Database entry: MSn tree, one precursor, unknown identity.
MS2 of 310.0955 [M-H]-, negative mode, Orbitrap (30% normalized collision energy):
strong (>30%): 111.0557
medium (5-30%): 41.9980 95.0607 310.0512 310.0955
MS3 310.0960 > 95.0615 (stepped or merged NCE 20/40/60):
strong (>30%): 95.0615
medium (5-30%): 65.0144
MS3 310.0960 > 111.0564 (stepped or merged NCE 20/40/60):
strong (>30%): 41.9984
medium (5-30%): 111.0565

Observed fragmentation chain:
C14H17ClN3O3- -(C9H10ClNO3)-> C5H7N2-
C14H17ClN3O3- -(C9H10ClNO2)-> C5H7N2O-
Formula	C14H18ClN3O3
Smiles	CCOC(=O)N1CCN(C(=O)Nc2cccc(Cl)c2)CC1
